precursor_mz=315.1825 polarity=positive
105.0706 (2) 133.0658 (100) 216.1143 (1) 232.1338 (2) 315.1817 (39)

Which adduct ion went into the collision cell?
[M+H]+
Candidate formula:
C17H22N4O2
For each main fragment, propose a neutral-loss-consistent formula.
133.0658 C9H9O+
How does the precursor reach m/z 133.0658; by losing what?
C8H14N4O
Assigned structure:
COC1CC(c2nncn2C)N(C(=O)c2ccc(C)cc2C)C1
Which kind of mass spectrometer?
Bruker timsTOF Pro 2
Which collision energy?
20 eV
